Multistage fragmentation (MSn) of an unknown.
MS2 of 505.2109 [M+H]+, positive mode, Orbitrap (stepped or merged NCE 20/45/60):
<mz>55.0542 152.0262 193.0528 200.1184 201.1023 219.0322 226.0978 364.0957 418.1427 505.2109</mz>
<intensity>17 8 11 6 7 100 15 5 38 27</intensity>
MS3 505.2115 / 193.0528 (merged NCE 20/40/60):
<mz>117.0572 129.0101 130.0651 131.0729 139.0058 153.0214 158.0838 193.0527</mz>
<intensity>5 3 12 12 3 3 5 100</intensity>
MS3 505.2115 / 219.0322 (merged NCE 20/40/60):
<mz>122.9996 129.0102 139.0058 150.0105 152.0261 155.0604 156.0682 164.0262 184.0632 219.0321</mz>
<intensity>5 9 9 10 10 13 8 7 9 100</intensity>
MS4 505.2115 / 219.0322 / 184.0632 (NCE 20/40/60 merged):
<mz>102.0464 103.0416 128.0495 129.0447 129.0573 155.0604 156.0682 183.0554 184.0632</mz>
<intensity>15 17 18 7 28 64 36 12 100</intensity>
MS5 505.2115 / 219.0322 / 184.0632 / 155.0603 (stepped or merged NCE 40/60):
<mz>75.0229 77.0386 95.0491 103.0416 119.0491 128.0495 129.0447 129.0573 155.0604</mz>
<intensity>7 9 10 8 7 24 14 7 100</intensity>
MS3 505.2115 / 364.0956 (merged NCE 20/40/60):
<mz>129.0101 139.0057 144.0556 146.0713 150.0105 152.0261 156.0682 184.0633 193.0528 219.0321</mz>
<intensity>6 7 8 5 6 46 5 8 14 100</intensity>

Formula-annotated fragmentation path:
C27H30ClN6O2+, minus C17H20N4O2 gives C10H10ClN2+
C27H30ClN6O2+, minus C16H22N4O gives C11H8ClN2O+, minus Cl gives C11H8N2O+, minus CHO gives C10H7N2+
C27H30ClN6O2+, minus C8H15NO gives C19H15ClN5O+
FORMULA	C27H29ClN6O2
SMILES	Cc1c(C(=O)Nc2ccc(N3CCC(N4CCOCC4)CC3)c(C#N)c2)cnn1-c1ccc(Cl)cc1
